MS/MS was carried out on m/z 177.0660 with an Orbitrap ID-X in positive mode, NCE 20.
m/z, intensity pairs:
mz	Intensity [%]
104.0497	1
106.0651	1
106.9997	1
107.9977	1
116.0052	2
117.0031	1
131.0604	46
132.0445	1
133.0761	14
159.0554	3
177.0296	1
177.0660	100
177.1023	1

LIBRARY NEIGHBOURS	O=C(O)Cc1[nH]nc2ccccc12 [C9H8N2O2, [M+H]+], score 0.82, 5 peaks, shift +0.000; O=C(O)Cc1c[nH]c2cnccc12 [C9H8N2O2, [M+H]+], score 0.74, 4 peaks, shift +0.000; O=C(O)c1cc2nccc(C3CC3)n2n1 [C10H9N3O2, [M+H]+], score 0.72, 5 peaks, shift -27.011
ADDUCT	[M+H]+
NEUTRAL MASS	176.0586
CANDIDATE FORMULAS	C9H8N2O2 (+0.8 ppm)
FORMULA	C9H8N2O2
FRAGMENTS	133.0761 C8H9N2+; 131.0604 C8H7N2+
SMILES	O=C(O)Cc1cnn2ccccc12
